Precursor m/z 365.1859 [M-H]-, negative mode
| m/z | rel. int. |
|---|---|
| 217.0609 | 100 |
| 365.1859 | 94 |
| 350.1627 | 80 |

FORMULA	C22H26N2O3
SMILES	COc1ccc(NC(=O)c2ccc(C(C)(C)C)cc2)cc1N1CCCC1=O
INSTRUMENT	Orbitrap ID-X
COLLISION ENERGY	NCE 20/45/60 merged
